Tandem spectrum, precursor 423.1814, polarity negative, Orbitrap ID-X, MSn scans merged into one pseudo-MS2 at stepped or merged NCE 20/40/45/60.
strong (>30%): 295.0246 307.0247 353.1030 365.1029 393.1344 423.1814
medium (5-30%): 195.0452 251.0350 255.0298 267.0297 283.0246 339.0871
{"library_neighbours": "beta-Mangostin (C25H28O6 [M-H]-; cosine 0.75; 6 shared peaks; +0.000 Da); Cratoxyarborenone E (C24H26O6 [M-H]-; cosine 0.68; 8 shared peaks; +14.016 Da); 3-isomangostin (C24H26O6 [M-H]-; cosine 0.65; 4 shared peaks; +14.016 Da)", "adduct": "[M-H]-", "neutral_mass": "424.1886", "candidate_formulas": "C25H28O6 (+0.2 ppm), C21H25ClN8 (-0.9 ppm), C17H32F4O5S (-4.7 ppm); 71 CHNOPSFCl formulas within 5 ppm", "formula": "C25H28O6", "fragments": "393.1344 C23H21O6-; 353.1030 C20H17O6-; 339.0871 C19H15O6-; 267.0297 C15H7O5-; 251.0350 C15H7O4-", "rdbe": "12", "np_class": "Shikimates and Phenylpropanoids; Xanthones", "smiles": "c12c(CC=C(C)C)c(OC)c(OC)cc1oc1cc(O)c(CC=C(C)C)c(O)c1c2=O", "name": "Cowaxanthone B", "main_family": "Clusiaceae"}
